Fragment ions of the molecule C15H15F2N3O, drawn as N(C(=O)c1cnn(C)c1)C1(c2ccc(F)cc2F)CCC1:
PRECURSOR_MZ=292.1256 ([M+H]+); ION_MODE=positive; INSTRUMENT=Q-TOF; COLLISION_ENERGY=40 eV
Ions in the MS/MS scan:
>30%: 127.036 [C7H5F2+] / 109.040 [C5H5N2O+] / 167.067 [C10H9F2+] / 139.036 [C8H5F2+]. 5-30%: 126.067 [C5H8N3O+] / 147.060 [C10H8F+] / 83.061 [C4H7N2+] / 119.030 [C8H4F+]. <5%: 152.043 [C9H6F2+].
